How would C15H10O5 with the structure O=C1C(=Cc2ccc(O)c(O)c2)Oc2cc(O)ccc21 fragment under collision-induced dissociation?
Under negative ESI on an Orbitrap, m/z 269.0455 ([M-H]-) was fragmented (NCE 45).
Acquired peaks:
| m/z | rel. int. | ion |
|---|---|---|
| 133.0288 | 999 | C8H5O2- |
| 269.0445 | 324 | C15H9O5- |
| 135.0080 | 198 | C7H3O3- |
| 153.0186 | 128 |  |
| 91.0183 | 85 | C6H3O- |
| 213.0547 | 75 | C13H9O3- |
| 241.0497 | 62 | C14H9O4- |
| 197.0598 | 60 | C13H9O2- |
| 225.0549 | 54 | C14H9O3- |
| 201.0548 | 50 |  |
| 227.0341 | 47 |  |
| 224.0470 | 35 | C14H8O3- |
| 169.0650 | 30 |  |
| 199.0392 | 22 |  |
